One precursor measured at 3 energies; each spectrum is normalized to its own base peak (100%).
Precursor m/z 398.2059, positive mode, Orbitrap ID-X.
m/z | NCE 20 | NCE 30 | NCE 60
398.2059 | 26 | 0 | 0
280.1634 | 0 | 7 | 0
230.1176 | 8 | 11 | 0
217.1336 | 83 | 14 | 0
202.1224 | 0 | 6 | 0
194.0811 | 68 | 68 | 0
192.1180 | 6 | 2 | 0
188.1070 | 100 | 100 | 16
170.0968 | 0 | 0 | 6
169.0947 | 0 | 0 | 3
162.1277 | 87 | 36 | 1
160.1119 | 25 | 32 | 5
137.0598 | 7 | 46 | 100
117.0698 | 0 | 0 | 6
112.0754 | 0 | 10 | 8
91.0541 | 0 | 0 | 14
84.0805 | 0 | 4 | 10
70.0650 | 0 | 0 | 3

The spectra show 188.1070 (C12H14NO+) as the strongest signal at low energy, with 137.0598 (C8H9O2+) taking its place at high energy.
{"adduct": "[M+H]+", "formula": "C22H27N3O4", "smiles": "COc1cc(CNC(=O)N2CCCC2Cc2ccccc2)ccc1OCC(N)=O", "name": "2-benzyl-N-{[4-(carbamoylmethoxy)-3-methoxyphenyl]methyl}pyrrolidine-1-carboxamide"}
